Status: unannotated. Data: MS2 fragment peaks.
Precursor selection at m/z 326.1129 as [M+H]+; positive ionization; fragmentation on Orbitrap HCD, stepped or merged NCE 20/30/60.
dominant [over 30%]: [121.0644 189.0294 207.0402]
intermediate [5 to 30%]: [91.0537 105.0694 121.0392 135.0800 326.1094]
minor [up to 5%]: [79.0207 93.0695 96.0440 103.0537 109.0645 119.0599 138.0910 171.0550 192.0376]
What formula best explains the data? C17H15N3O4. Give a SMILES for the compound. COc1ccccc1CNC(=O)c1c(O)nc2ccccn2c1=O.
